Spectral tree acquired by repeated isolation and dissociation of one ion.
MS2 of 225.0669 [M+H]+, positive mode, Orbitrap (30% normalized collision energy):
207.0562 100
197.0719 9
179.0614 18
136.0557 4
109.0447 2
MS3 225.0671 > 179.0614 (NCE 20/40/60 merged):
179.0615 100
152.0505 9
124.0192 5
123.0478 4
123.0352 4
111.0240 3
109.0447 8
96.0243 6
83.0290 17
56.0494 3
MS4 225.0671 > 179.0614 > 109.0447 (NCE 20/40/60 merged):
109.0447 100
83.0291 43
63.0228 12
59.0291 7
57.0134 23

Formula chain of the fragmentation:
C10H10FN2O3+ -(CH2O2)-> C9H8FN2O+
1. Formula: C10H9FN2O3
2. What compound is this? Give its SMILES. OC(=O)c1cc(N2CCNC2=O)ccc1F
